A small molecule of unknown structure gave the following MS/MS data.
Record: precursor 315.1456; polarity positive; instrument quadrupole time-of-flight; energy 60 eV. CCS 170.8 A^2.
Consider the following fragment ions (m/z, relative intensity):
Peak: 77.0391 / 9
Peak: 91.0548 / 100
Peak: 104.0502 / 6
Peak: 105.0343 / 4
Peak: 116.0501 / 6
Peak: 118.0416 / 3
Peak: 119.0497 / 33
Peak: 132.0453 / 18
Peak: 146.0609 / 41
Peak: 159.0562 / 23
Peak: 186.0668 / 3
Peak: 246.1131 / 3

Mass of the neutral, [M+H]+ basis: 315.1456 - 1.0073 = 314.1383 Da
Elemental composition C16H18N4O3 (+1.4 ppm, RDBE 10), picked from 41 formulas within 10 ppm.
Interpreting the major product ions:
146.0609 C9H8NO+, loss of C7H11N3O2
132.0453 C8H6NO+, loss of C8H13N3O2
119.0497 C8H7O+, loss of C8H12N4O2
116.0501 C8H6N+, loss of C8H13N3O3
105.0343 C7H5O+, loss of C9H14N4O2; benzoyl
104.0502 C7H6N+, loss of C9H13N3O3
91.0548 C7H7+, loss of C9H12N4O3; benzyl/tropylium
77.0391 C6H5+, loss of C10H14N4O3; phenyl
Structural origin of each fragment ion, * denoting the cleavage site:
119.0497 *Cc1ccccc1C(*)=O
105.0343 *C(=O)c1ccccc1*
91.0548 *Cc1ccccc1*
77.0391 *c1ccccc1*
Name: 3-methyl-1-{2-[(1H-1,2,4-triazol-1-yl)methyl]benzoyl}pyrrolidine-3-carboxylic acid; Formula: C16H18N4O3; SMILES: CC1(C(=O)O)CCN(C(=O)c2ccccc2Cn2cncn2)C1
